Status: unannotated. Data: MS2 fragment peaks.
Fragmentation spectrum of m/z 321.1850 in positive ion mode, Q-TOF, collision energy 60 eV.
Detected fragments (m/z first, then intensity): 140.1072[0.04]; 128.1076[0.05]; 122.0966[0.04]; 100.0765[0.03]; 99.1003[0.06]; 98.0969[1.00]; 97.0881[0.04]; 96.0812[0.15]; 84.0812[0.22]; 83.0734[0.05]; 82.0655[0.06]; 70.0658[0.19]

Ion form [M+H]+; neutral M computed as 321.1850 - 1.0073 = 320.1777.
Elemental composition C14H28N2O4S (+2.3 ppm, RDBE 2), picked from 27 formulas within 10 ppm.
Annotated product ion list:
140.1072 C8H14NO+, loss of C6H15NO3S
128.1076 C7H14NO+, loss of C7H15NO3S
122.0966 C8H12N+, loss of C6H17NO4S
98.0969 C6H12N+, loss of C8H17NO4S
96.0812 C6H10N+, loss of C8H19NO4S
84.0812 C5H10N+, loss of C9H19NO4S; tetrahydropyridinium (piperidine type)
83.0734 C5H9N+, loss of C9H20NO4S
82.0655 C5H8N+, loss of C9H21NO4S
70.0658 C4H8N+, loss of C10H21NO4S; pyrrolinium (proline/pyrrolidine immonium)
Identified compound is 1-ethoxy-3-[4-(pyrrolidine-1-sulfonyl)piperidin-1-yl]propan-2-ol; C14H28N2O4S; CCOCC(O)CN1CCC(S(=O)(=O)N2CCCC2)CC1
